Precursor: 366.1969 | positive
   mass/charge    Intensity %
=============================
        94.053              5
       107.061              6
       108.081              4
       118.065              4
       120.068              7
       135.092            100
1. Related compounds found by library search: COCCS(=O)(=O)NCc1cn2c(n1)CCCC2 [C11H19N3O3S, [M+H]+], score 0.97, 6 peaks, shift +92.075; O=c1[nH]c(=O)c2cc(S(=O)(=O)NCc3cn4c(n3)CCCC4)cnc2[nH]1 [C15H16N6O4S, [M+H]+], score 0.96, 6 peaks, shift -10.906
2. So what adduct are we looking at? [M+H]+
3. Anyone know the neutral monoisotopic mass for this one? 365.1885
4. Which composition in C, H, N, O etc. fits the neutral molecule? C17H27N5O2S
5. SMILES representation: CCc1nn(C)c(CC)c1S(=O)(=O)N(C)Cc1cn2c(n1)CCCC2
6. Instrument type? Bruker timsTOF Pro 2
7. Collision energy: 60 eV
8. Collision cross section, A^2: 190.2
